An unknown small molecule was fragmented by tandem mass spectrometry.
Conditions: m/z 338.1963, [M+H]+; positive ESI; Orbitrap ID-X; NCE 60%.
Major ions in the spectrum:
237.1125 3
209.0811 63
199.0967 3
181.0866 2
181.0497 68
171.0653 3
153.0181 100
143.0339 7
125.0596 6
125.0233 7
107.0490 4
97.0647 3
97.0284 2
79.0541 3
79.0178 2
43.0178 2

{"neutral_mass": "337.1889", "precursor_ion": "C18H28NO5+", "fragments": "209.0811 C11H13O4+", "formula": "C18H27NO5", "rdbe": "6", "groups": "amide; benzene ring", "smiles": "c1c(C(=O)NCC2CCCO2)cc(OCC)c(OCC)c1OCC"}
